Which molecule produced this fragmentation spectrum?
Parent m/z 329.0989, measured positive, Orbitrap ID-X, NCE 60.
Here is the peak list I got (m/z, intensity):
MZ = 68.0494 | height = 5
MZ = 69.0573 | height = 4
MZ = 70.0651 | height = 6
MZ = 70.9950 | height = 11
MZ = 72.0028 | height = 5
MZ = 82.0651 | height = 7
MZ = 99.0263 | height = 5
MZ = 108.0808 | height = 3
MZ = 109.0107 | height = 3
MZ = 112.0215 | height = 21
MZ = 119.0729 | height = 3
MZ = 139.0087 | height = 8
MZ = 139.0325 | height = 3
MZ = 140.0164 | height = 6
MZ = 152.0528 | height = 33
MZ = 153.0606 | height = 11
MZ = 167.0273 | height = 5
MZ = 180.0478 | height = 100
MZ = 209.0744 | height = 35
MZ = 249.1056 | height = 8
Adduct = [M+H]+
Precursor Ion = C14H21N2O3S2+
Fragments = 249.1056 C13H17N2OS+; 209.0744 C10H13N2OS+; 180.0478 C9H10NOS+; 153.0606 C8H11NS+; 152.0528 C8H10NS+; 139.0087 C6H5NOS+; 112.0215 C5H6NS+; 70.9950 C3H3S+
Formula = C14H20N2O3S2
Rdbe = 6
Groups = amide; pyrrolidine; thiazole
Smiles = Cc1nc(CC2CC2)sc1C(=O)N1CCC(S(C)(=O)=O)C1
